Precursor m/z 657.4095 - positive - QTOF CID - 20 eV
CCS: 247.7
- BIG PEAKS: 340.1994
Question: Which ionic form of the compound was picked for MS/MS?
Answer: [2M+Na]+
Question: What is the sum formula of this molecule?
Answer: C18H27N3O2
Question: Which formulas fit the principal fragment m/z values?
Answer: 340.1994 C18H27N3NaO2+
Question: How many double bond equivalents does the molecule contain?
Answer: 7
